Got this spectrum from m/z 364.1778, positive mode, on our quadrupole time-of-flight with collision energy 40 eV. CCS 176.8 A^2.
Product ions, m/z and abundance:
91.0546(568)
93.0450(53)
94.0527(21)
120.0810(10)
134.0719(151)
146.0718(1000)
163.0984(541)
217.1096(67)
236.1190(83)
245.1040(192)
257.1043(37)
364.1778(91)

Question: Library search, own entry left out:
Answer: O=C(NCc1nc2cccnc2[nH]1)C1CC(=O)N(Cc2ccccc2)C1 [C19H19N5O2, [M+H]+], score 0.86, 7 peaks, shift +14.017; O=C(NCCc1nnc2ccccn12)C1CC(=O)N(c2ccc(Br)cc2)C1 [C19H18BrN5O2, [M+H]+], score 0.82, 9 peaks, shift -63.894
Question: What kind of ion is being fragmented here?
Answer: [M+H]+
Question: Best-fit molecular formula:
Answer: C20H21N5O2
Question: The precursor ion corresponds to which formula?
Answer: C20H22N5O2+
Question: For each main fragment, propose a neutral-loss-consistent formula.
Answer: 257.1043 C13H13N4O2+, 245.1040 C12H13N4O2+, 217.1096 C11H13N4O+, 163.0984 C8H11N4+, 146.0718 C8H8N3+, 134.0719 C7H8N3+, 93.0450 C5H5N2+, 91.0546 C7H7+
Question: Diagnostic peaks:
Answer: 91.0546 = benzyl/tropylium
Question: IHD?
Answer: 13
Question: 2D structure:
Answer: C1C(C(=O)NCCc2nnc3ccccn23)CC(=O)N1Cc1ccccc1
